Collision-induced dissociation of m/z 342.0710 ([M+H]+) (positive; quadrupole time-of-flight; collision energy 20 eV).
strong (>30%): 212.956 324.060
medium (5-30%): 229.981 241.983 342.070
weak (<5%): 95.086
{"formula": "C15H20BrNO3", "smiles": "OC1CCCCC1CNC(=O)c1cc(OC)ccc1Br"}
